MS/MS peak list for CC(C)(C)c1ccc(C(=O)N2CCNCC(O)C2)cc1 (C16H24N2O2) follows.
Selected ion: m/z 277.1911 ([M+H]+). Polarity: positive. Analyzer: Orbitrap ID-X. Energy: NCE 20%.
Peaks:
peak_mz  abundance  label
277.1908  68  C16H25N2O2+
259.1801  100  C16H23N2O+
204.1381  57  C13H18NO+
161.0959  79  C11H13O+
99.0915  76  C5H11N2+
82.0650  2  C5H8N+
